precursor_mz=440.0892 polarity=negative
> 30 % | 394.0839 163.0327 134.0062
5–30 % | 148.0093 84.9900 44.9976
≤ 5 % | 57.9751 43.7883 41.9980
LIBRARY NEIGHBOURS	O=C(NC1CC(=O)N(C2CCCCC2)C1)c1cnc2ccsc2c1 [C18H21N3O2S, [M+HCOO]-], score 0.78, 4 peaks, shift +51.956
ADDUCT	[M+HCOO]-
FORMULA	C18H16F3N3O2S
SMILES	CN(CC(=O)NCc1ccc(OC(F)(F)F)cc1)c1nc2ccccc2s1
INSTRUMENT	Orbitrap ID-X, MSn scans merged into one pseudo-MS2
COLLISION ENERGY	merged NCE 15/20/40/60
